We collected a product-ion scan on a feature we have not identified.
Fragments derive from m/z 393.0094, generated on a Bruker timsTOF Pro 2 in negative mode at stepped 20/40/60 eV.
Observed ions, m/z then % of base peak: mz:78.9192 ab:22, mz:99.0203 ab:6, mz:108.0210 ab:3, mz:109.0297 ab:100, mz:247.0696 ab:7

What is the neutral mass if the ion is [M-H]-? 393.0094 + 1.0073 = 394.0167 Da.
Allowing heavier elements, C16H15BrN2O5 fits at +0.6 ppm (RDBE 10).
Consistent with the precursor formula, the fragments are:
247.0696 C12H11N2O4-, loss of C4H3BrO
109.0297 C6H5O2-, loss of C10H9BrN2O3
99.0203 C3H3N2O2-, loss of C13H11BrO3
78.9192 Br-, loss of C16H14N2O5; bromide
Structural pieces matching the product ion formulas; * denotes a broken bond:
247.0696 *C(=O)NCC(=O)NCC1COc2ccccc2O1
109.0297 *Oc1ccccc1O*
99.0203 *NC(=O)CNC(*)=O
This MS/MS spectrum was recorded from O=C(CNC(=O)c1ccc(Br)o1)NCC1COc2ccccc2O1, which has the formula C16H15BrN2O5.
